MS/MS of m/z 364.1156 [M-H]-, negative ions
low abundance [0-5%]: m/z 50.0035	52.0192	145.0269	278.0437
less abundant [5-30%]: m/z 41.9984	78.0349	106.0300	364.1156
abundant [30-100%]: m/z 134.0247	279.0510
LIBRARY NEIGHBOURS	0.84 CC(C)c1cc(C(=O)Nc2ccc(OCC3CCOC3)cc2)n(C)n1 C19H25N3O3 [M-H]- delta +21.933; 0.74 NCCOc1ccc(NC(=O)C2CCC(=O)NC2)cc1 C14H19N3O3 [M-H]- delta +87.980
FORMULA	C19H18F3NO3
FRAGMENTS	279.0510 C14H8F3NO2-; 134.0247 C7H4NO2-; 78.0349 C5H4N-
NAME	N-[4-(tetrahydro-2-furanylmethoxy)phenyl]-3-(trifluoromethyl)benzamide
SMILES	O=C(Nc1ccc(OCC2CCCO2)cc1)c1cccc(C(F)(F)F)c1
INSTRUMENT	Orbitrap ID-X, MSn scans merged into one pseudo-MS2
COLLISION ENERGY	stepped or merged NCE 20/40/45/60
